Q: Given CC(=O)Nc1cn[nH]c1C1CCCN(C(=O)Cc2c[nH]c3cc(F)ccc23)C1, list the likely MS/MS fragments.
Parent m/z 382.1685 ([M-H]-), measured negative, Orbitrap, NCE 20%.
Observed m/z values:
{"peak_mz": [382.1675, 207.1242, 174.0352, 163.0538],
 "relInt": [822, 876, 999, 72]}
